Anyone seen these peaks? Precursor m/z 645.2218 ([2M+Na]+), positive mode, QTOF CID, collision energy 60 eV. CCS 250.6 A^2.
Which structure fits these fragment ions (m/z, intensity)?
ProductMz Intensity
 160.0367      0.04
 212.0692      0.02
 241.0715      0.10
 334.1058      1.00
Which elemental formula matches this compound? C18H17NO4. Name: N,N-bis[(furan-2-yl)methyl]-2-phenoxyacetamide. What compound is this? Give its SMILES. O=C(COc1ccccc1)N(Cc1ccco1)Cc1ccco1.
